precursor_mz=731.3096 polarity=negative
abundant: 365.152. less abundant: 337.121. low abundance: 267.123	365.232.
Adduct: [2M-H]-
Neutral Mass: 366.1580
Formula: C21H22N2O4
Fragments: 365.152 C21H21N2O4-; 337.121 C19H17N2O4-
Groups: amide; phenol; benzene ring
Smiles: O=C(Nc1cccc(C(=O)N2CCc3ccc(O)cc3C2)c1)C1CCCO1
Name: N-[3-(7-hydroxy-1,2,3,4-tetrahydroisoquinoline-2-carbonyl)phenyl]oxolane-2-carboxamide
Instrument: Bruker timsTOF Pro 2
Collision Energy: 20/40/60 eV combined
Ccs: 262.1
